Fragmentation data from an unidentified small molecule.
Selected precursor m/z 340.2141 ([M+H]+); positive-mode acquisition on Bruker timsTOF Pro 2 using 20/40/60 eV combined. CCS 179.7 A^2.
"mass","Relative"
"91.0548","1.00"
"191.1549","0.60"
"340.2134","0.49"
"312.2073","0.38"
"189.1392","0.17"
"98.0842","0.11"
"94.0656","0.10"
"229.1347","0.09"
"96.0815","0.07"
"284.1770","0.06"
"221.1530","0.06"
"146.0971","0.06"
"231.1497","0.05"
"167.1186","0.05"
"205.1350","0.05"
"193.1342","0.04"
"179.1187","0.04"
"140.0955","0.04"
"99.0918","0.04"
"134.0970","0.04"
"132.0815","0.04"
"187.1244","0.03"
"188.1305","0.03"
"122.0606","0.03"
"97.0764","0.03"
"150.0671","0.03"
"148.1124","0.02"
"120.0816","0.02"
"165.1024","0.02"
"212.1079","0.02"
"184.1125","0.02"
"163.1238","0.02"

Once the [M+H]+ adduct is accounted for, M = 340.2141 - 1.0073 = 339.2068 Da.
Within 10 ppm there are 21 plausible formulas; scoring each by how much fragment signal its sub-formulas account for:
C16H26FN5O2 -0.7 ppm, 85%
C17H30N3O2P -2.2 ppm, 83%
C19H25N5O +2.7 ppm, 100%
C16H29N5OS -7.2 ppm, 83%
Best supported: C19H25N5O, mass error +2.7 ppm, RDBE 10.
So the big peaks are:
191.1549 C12H19N2+, loss of C7H7N3O
189.1392 C12H17N2+, loss of C7H9N3O
98.0842 C5H10N2+, loss of C14H16N3O
94.0656 C6H8N+, loss of C13H18N4O
91.0548 C7H7+, loss of C12H19N5O; benzyl/tropylium
Pretty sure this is O=C(Cn1cc(C2CC2)nn1)N1CCCN(Cc2ccccc2)CC1 - formula checks out as C19H25N5O.
